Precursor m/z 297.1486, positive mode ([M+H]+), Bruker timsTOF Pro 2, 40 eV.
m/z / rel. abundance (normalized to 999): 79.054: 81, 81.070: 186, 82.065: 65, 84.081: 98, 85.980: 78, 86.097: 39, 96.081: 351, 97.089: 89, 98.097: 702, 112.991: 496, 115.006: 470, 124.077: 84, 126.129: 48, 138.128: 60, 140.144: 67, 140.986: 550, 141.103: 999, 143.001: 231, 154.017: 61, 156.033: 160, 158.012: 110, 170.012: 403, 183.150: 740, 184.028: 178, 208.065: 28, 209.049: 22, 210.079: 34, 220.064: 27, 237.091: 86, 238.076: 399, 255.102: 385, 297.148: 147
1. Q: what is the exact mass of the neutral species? 296.1404
2. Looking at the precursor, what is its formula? C14H22ClN4O+
3. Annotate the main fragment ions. 183.150 C10H19N2O+, 141.103 C7H13N2O+, 140.986 C5H2ClN2O+, 112.991 C4H2ClN2+, 98.097 C6H12N+
4. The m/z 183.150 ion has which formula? C10H19N2O+
5. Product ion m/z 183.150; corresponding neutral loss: C4H3ClN2
6. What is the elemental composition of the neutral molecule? C14H21ClN4O
7. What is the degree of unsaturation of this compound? 6
8. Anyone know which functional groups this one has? amide, tertiary amine, piperidine, pyrimidine, aryl chloride
9. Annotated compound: 5-chloro-N-{[1-(propan-2-yl)piperidin-3-yl]methyl}pyrimidine-4-carboxamide
10. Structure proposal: CC(C)N1CCCC(CNC(=O)c2ncncc2Cl)C1
